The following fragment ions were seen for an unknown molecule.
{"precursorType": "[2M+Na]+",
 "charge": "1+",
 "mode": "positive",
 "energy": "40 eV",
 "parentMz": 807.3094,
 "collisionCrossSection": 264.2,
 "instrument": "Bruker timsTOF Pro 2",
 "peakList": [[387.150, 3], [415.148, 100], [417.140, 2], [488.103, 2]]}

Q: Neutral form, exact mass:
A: 392.1597
Q: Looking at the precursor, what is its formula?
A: C40H40N12NaO6+
Q: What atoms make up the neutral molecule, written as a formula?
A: C20H20N6O3
Q: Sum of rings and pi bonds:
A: 14
Q: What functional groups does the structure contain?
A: amide, benzene ring, pyrrolidine, furan
Q: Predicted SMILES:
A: O=C(Nc1cccc(-c2nnnn2C2CC2)c1)C1CCCN1C(=O)c1ccco1
